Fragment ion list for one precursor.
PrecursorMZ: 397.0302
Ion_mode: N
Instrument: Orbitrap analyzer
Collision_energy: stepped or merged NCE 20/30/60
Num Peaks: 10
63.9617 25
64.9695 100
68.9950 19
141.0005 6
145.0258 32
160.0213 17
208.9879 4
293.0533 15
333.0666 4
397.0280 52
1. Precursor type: [M-H]-
2. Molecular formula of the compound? C17H13F3N2O2S2
3. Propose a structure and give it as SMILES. N(Cc1ccnc(-c2ccsc2)c1)S(=O)(=O)c1ccccc1C(F)(F)F
